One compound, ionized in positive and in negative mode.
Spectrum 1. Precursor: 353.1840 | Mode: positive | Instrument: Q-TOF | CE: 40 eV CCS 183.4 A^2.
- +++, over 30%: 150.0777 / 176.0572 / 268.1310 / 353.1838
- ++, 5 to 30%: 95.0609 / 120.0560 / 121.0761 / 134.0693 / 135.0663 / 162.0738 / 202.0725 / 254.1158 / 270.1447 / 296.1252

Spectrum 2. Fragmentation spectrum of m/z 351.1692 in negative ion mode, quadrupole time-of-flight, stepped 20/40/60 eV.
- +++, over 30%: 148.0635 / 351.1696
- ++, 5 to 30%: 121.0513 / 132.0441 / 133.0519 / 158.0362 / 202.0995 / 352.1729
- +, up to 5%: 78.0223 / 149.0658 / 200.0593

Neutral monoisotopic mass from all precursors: 352.1767 from 353.1840 as [M+H]+, 352.1765 from 351.1692 as [M-H]-.
{"formula": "C17H20N8O", "fragments": "from the [M-H]- precursor, 202.0995 C11H12N3O-; 158.0362 C8H4N3O-; 148.0635 C6H6N5-; 133.0519 C6H5N4-; 132.0441 C8H6NO-", "smiles": "Cc1nnc2ccc(NC3CC(=O)N(C4CC4)C3c3ccnn3C)nn12"}
